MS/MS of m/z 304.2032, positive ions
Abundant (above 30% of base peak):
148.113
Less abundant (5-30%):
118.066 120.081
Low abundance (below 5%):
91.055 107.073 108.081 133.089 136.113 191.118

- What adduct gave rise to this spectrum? [M+H]+
- So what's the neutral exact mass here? 303.1947
- Candidate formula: C17H25N3O2
- MS2 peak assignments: 148.113 C10H14N+; 136.113 C9H14N+; 133.089 C9H11N+; 120.081 C8H10N+; 118.066 C8H8N+
- For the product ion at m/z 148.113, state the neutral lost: C7H12N2O2
- Which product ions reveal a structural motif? 91.055 = benzyl/tropylium
- Groups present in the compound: aniline nitrogen; urea; benzene ring
- Molecular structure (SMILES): CCN(C)c1ccccc1CNC(=O)NC1CC2CCC1O2
- Which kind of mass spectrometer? Bruker timsTOF Pro 2
- Which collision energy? 40 eV
- Collision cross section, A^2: 172.9
